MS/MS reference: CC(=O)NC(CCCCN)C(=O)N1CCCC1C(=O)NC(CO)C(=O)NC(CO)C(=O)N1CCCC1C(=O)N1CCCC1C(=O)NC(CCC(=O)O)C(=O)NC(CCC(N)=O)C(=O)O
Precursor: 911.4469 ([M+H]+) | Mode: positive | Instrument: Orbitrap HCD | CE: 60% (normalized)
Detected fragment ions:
big peaks [> 30 %]: 70.0649 [C4H8N+]
mid-size peaks [5–30 %]: 84.0806, 199.1082
